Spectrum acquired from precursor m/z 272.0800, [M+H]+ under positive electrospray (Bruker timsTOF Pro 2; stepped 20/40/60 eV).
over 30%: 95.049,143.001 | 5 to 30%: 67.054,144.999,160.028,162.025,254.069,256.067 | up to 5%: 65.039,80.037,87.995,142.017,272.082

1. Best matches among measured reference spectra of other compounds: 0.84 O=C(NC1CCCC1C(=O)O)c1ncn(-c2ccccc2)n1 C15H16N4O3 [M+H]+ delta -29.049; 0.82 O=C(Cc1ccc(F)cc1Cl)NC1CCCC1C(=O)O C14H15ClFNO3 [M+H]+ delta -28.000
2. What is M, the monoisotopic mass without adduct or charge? 271.0724
3. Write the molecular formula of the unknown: C11H14ClN3O3
4. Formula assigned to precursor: C11H15ClN3O3+
5. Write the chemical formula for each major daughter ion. 254.069 C11H13ClN3O2+, 143.001 C5H4ClN2O+, 95.049 C6H7O+
6. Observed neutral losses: H2O (water) to 254.069
7. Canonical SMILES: Cn1cc(Cl)c(C(=O)NC2CCCC2C(=O)O)n1
